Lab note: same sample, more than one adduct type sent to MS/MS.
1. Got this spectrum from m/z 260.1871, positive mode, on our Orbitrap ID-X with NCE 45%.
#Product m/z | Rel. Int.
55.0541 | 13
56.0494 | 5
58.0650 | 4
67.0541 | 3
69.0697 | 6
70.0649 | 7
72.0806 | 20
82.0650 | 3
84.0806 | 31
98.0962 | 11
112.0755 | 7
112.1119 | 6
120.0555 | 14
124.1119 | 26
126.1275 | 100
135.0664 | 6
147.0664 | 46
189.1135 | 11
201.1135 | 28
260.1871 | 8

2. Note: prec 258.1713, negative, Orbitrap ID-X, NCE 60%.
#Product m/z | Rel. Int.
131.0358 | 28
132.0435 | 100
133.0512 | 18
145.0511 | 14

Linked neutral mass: 259.1798 from 260.1871 as [M+H]+; 259.1786 from 258.1713 as [M-H]-
FORMULA: C14H21N5
FRAGMENTS: from the [M+H]+ precursor, 201.1135 C11H13N4+, 147.0664 C7H7N4+, 126.1275 C8H16N+, 124.1119 C8H14N+, 84.0806 C5H10N+
SMILES: C1C(CNc2nccc3[nH]cnc23)CCN1CCC
